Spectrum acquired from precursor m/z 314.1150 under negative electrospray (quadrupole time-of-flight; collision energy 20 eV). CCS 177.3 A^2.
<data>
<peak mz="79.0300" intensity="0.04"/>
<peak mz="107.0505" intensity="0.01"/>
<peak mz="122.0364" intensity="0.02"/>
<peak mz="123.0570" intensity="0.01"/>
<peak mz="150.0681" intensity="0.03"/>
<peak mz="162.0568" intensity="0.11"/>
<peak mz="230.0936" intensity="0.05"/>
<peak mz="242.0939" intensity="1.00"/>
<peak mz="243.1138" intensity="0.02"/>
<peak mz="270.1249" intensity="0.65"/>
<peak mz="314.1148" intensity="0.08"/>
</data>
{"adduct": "[M-H]-", "neutral_mass": "315.1219", "formula": "C16H17N3O4", "precursor_ion": "C16H16N3O4-", "fragments": "270.1249 C15H16N3O2-, 242.0939 C13H12N3O2-, 162.0568 C9H8NO2-", "smiles": "CCOc1cccc(CCNC(=O)c2cnc(C(=O)O)cn2)c1"}
